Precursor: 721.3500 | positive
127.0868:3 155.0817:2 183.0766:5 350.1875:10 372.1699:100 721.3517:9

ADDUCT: [2M+Na]+
NEUTRAL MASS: 349.1802
FORMULA: C18H24FN3O3
GROUPS: amide, lactam, benzene ring, piperazine, aryl fluoride
SMILES: CCN1CCN(CC(=O)NCC(C)(C)c2ccccc2F)C(=O)C1=O
INSTRUMENT: Bruker timsTOF Pro 2
COLLISION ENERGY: stepped 20/40/60 eV
CCS: 263.8
